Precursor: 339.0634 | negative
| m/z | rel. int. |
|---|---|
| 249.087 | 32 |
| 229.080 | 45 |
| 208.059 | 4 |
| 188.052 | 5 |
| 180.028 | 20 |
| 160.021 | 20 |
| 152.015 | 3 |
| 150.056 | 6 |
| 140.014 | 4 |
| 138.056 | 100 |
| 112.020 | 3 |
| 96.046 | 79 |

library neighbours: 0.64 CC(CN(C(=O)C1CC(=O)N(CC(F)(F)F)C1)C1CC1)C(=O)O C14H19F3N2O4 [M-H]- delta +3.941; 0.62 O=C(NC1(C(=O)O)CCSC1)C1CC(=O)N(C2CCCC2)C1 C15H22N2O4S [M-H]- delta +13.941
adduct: [M-H]-
formula: C12H15F3N2O4S
precursor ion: C12H14F3N2O4S-
fragments: 249.087 C10H12F3N2O2-; 180.028 C6H5F3NO2-; 160.021 C6H4F2NO2-; 138.056 C7H8NO2-; 96.046 C5H6NO-
groups: carboxylic acid, amide, lactam, thioether, trifluoromethyl
smiles: O=C(NC1(C(=O)O)CCSC1)C1CC(=O)N(CC(F)(F)F)C1
name: 3-[5-oxo-1-(2,2,2-trifluoroethyl)pyrrolidine-3-amido]thiolane-3-carboxylic acid
instrument: Bruker timsTOF Pro 2
collision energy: 40 eV
ccs: 174.5
